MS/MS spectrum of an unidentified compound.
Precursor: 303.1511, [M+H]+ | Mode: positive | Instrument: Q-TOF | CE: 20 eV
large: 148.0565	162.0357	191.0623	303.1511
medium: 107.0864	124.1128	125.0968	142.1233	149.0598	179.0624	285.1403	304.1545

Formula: C17H19FN2O2
Smiles: O=C(NCC12CCCC1OCC2)c1cc2c(F)cccc2[nH]1
Name: rac-N-{[(3aR,6aR)-hexahydro-2H-cyclopenta[b]furan-3a-yl]methyl}-4-fluoro-1H-indole-2-carboxamide
